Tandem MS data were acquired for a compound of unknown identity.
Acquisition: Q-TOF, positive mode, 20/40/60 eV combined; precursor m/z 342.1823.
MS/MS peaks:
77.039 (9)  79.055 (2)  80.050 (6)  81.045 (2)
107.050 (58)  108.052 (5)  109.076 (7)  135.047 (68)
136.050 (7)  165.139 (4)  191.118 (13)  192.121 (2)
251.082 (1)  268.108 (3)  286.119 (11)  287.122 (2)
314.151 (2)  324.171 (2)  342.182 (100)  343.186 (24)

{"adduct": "[M+H]+", "neutral_losses": "C4H8 (butene) to 286.119", "formula": "C19H23N3O3", "smiles": "CC(C)Cn1ncc(C(=O)NCc2ccc(C(=O)O)cc2)c1C1CC1"}
